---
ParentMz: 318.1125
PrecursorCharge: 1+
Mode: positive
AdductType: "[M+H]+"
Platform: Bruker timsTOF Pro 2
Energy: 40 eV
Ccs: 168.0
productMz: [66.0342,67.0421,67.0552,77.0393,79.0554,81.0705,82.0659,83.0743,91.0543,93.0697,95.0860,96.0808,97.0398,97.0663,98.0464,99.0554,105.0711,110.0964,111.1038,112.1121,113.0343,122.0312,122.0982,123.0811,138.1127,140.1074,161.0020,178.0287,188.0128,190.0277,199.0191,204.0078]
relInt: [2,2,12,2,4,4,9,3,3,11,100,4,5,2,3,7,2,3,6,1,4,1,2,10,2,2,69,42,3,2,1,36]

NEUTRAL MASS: 317.1045
FORMULA: C12H19N3O5S
NAME: rac-(1R,2S)-2-(3-amino-5-methyl-1,2-oxazole-4-sulfonamido)cycloheptane-1-carboxylic acid
SMILES: Cc1onc(N)c1S(=O)(=O)NC1CCCCCC1C(=O)O
